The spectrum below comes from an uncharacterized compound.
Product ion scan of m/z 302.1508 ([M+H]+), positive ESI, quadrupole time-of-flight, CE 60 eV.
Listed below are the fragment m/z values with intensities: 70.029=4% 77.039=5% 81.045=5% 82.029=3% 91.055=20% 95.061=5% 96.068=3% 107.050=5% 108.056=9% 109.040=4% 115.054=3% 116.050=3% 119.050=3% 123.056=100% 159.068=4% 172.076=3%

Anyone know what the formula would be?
C16H19N3O3
What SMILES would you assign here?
Cc1cc(C(=O)N2CCOC(c3cccc(O)c3)C2)n(C)n1
